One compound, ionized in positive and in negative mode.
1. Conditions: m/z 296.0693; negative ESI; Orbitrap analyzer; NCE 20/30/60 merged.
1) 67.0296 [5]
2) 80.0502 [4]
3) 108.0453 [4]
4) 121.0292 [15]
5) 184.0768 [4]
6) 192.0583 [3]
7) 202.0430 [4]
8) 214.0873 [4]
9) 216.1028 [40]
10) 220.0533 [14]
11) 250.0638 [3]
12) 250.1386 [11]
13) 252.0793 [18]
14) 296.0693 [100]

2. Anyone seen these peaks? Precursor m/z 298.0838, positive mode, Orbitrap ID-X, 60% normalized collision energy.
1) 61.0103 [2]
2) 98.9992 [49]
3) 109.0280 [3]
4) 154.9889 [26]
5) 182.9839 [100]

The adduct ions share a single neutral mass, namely 297.0766 from 296.0693 as [M-H]-, 297.0765 from 298.0838 as [M+H]+.
- What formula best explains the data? C14H16ClNO4
- Dominant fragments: from the [M+H]+ precursor, 182.9839 C8H4ClO3+; 154.9889 C7H4ClO2+
- 2D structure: COC1CCN(C(=O)c2ccc(C(=O)O)cc2Cl)CC1
